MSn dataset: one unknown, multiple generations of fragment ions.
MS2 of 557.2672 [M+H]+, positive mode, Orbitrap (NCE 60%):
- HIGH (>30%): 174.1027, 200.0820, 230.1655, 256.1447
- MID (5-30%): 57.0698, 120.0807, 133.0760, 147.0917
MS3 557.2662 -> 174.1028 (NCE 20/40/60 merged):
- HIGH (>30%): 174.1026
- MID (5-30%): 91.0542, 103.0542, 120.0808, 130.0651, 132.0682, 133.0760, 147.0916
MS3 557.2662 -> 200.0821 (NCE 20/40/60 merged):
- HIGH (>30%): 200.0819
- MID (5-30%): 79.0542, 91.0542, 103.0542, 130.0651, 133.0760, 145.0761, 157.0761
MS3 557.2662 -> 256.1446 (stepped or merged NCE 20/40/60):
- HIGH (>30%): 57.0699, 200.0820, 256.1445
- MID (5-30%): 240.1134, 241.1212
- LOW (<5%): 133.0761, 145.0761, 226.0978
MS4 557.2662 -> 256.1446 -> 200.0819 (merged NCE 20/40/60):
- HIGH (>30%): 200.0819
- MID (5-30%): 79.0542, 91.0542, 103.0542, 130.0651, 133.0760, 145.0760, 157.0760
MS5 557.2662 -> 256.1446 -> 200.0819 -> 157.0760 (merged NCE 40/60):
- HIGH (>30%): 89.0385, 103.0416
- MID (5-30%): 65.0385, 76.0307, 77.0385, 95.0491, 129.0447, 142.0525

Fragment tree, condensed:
C31H34FN6O3+ -(C21H22FN3O3)-> C10H12N3+
C31H34FN6O3+ -(C20H24FN3O2)-> C11H10N3O+
C31H34FN6O3+ -(C16H16FN3O2)-> C15H18N3O+ -(C4H8)-> C11H10N3O+ -(CHNO)-> C10H9N2+
formula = C31H33FN6O3
class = Pyrazoles
smiles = Cc1ccc(-n2nc(C(C)(C)C)cc2NC(=O)NCc2cc(F)ccc2Oc2ccc3c(cnn3CCO)c2)cc1
name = Pexmetinib
